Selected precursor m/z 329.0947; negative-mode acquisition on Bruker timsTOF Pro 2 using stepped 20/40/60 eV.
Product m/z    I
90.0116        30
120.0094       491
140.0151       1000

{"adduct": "[M-H]-", "neutral_mass": "330.1016", "candidate_formulas": "C18H19O4P (-0.4 ppm), C17H15FN2O4 (+1.2 ppm), C11H17F3N2O6 (-5.7 ppm), C12H21F2O6P (-7.3 ppm); 77 CHNOPSFCl formulas within 10 ppm", "formula": "C17H15FN2O4", "name": "N-[2-(2,3-dihydro-1-benzofuran-5-yl)ethyl]-2-fluoro-4-nitrobenzamide", "smiles": "O=C(NCCc1ccc2c(c1)CCO2)c1ccc([N+](=O)[O-])cc1F"}
